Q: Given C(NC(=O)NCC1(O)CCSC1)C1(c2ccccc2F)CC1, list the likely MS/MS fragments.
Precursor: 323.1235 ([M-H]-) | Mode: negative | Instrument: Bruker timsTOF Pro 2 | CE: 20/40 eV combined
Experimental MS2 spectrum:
158.028, 100% <C6H8NO2S->
132.048, 54% <C5H10NOS->
323.126, 26% <C16H20FN2O2S->
158.034, 22%
104.016, 15%
104.018, 8% <C3H6NOS->
94.028, 6% <C5H4NO->
Collision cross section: 176.7
